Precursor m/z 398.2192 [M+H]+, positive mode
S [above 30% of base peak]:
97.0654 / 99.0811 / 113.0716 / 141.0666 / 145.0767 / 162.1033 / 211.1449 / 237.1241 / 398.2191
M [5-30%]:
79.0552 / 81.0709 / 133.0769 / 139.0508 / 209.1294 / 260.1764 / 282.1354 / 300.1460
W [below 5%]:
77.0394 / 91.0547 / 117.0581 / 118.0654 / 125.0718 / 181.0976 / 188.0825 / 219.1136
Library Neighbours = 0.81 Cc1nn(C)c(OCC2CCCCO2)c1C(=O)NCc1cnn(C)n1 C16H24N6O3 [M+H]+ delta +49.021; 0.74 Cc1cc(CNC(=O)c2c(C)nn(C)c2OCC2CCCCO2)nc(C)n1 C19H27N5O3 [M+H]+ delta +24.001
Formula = C21H27N5O3
Smiles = C(=O)(NCCc1ccc2cn[nH]c2c1)c1c(C)nn(C)c1OCC1CCCCO1
Instrument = Bruker timsTOF Pro 2
Collision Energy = 20/40/60 eV combined
Ccs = 194.3
